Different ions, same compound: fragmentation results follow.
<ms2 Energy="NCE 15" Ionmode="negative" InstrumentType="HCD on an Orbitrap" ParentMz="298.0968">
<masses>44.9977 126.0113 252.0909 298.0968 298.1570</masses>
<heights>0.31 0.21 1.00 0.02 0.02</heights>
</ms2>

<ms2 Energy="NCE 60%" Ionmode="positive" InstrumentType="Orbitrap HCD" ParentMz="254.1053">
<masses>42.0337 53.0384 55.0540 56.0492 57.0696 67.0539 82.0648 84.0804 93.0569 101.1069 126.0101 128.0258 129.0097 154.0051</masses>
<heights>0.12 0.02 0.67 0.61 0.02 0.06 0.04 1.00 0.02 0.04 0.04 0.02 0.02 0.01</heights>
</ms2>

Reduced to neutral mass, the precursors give 253.0986 from 298.0968 as [M+HCOO]-, 253.0980 from 254.1053 as [M+H]+.
1. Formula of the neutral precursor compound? C12H16ClN3O
2. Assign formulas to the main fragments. from the [M+H]+ precursor, 84.0804 C5H10N+, 67.0539 C5H7+, 56.0492 C3H6N+, 55.0540 C4H7+, 42.0337 C2H4N+
3. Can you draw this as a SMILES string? O=C(Nc1cccc(Cl)c1)NC1CCNCC1
